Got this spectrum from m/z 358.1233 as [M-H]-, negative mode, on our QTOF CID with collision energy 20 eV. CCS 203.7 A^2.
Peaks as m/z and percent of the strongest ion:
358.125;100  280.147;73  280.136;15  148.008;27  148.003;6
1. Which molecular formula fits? C18H21N3O3S
2. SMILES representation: CC(NS(C)(=O)=O)C(=O)Nc1ccc(N2CCc3ccccc32)cc1
